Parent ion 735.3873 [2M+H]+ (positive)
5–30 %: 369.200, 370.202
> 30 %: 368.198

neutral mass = 367.1896
formula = C21H25N3O3
precursor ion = C42H51N6O6+
fragments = 368.198 C21H26N3O3+
rdbe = 11
instrument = Bruker timsTOF Pro 2
collision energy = 20 eV
ccs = 257.9
